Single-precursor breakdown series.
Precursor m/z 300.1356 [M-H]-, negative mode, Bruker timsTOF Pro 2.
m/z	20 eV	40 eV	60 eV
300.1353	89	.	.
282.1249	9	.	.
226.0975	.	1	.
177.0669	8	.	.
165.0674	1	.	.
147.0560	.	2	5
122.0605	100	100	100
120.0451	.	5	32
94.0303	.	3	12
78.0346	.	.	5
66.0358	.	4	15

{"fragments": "122.0605 C7H8NO-; 120.0451 C7H6NO-; 94.0303 C5H4NO-; 66.0358 C4H4N-", "formula": "C16H19N3O3", "smiles": "Cc1cc(C)c(C(=O)NCc2noc3c2CCCC3)c(=O)[nH]1"}
